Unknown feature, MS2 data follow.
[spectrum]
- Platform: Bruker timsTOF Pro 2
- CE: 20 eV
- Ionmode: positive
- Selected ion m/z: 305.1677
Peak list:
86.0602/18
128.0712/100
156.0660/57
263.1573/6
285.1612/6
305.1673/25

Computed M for [M+H]+: 305.1677 - 1.0073 = 304.1604
Exam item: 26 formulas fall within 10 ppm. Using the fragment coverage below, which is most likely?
C9H20N8O4 -1.1 ppm, 97%
C14H22F2N2O3 +1.9 ppm, 100%
C17H21FN2O2 +5.6 ppm, 70%
C13H24N2O6 -9.9 ppm, 93%
Peak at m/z 285.1612: consistent with C14H22FN2O3+ from C14H22F2N2O3, impossible for C9H20N8O4.
With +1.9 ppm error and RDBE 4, C14H22F2N2O3 fits the fragments better than the alternatives.
With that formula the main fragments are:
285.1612 C14H22FN2O3+, loss of hydrogen fluoride (FH)
263.1573 C12H21F2N2O2+, loss of ketene (C2H2O)
156.0660 C7H10NO3+, loss of C7H13F2N
128.0712 C6H10NO2+, loss of C8H13F2NO
86.0602 C4H8NO+, loss of C10H15F2NO2
Fragment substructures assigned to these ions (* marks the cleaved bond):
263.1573 *N1CC(O)CC1C(=O)NCC1CCC(F)(F)CC1
156.0660 *C(=O)C1CC(O)CN1C(C)=O
128.0712 *C1CC(O)CN1C(C)=O
86.0602 *C1CC(O)CN1*
Hence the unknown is CC(=O)N1CC(O)CC1C(=O)NCC1CCC(F)(F)CC1, corresponding to C14H22F2N2O3.
